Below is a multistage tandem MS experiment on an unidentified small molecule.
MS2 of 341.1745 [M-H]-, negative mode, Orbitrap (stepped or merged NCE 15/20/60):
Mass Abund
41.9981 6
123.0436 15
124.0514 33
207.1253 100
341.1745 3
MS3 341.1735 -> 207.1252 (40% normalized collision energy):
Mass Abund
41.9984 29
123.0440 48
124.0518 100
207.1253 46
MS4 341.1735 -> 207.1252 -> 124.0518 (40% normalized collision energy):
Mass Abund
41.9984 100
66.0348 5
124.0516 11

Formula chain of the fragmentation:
C17H21N6O2- -(C7H6N2O)-> C10H15N4O- -(C5H9N)-> C5H6N3O-
1. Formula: C17H22N6O2
2. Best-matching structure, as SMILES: C1CN(C(=O)NCc2ccncc2)CCC1n1nc(C2CC2)[nH]c1=O
